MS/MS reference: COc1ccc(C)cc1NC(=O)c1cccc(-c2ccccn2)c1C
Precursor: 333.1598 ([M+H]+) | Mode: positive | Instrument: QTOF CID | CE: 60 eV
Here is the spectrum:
strong (>30%): 167.074
medium (5-30%): 166.066 196.077
weak (<5%): 115.055 140.059 141.071 153.058
